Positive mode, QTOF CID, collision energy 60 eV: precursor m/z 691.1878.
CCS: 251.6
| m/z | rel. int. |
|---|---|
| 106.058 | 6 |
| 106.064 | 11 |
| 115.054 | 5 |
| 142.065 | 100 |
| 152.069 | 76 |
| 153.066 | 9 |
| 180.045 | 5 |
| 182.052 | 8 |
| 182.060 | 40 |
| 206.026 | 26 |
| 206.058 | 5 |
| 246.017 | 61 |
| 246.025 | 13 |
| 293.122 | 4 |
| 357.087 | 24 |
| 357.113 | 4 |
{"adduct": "[2M+Na]+", "formula": "C16H18N2O4S", "name": "1-[(quinolin-8-yl)methanesulfonyl]piperidine-2-carboxylic acid", "smiles": "O=C(O)C1CCCCN1S(=O)(=O)Cc1cccc2cccnc12"}
